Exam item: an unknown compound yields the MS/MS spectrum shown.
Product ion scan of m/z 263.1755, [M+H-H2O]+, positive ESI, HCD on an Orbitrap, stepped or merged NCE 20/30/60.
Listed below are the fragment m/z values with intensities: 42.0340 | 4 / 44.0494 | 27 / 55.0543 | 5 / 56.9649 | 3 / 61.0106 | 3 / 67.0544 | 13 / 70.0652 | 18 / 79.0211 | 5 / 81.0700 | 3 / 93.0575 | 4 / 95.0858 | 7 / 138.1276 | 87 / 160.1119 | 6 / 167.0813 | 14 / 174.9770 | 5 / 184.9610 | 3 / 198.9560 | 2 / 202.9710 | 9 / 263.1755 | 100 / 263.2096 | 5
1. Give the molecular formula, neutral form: C15H24N2O3
2. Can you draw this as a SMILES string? CC(C)(O)C1CCN(Cc2noc3c2COCC3)CC1
